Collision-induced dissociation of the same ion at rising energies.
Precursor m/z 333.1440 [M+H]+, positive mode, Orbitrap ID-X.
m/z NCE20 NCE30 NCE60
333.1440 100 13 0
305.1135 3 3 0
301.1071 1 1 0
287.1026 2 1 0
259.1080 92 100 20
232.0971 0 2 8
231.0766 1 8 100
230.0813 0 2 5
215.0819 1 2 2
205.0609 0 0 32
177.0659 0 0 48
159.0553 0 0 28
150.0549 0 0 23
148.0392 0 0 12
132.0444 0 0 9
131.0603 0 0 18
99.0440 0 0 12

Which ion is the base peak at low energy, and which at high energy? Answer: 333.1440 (C17H21N2O5+) and 231.0766 (C12H11N2O3+), respectively.
Formula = C17H20N2O5
Smiles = CCOC(=O)C(CC)c1cc2n(c(=O)c1C#N)CCC21OCCO1
